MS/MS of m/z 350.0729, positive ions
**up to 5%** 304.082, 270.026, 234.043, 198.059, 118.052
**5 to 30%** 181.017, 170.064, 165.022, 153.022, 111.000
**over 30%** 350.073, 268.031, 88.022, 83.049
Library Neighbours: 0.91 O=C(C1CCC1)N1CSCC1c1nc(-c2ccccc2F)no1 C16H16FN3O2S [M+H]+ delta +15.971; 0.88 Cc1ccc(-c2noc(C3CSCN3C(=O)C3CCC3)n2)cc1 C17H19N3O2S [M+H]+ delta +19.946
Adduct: [M+H]+
Candidate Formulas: C24H12ClN (-0.6 ppm), C16H16ClN3O2S (+1.3 ppm), C12H20N3O3PS2 (-7.9 ppm), C11H14ClF2N7S (-9.1 ppm); 104 CHNOPSFCl formulas within 10 ppm
Formula: C16H16ClN3O2S
Precursor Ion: C16H17ClN3O2S+
Fragments: 268.031 C11H11ClN3OS+; 181.017 C8H6ClN2O+; 170.064 C8H12NOS+; 165.022 C8H6ClN2+; 153.022 C7H6ClN2+; 111.000 C4H3N2S+; 88.022 C3H6NS+; 83.049 C5H7O+
Smiles: O=C(C1CCC1)N1CSCC1c1nc(-c2cccc(Cl)c2)no1
Instrument: Bruker timsTOF Pro 2
Collision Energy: stepped 20/40/60 eV
Ccs: 180.3
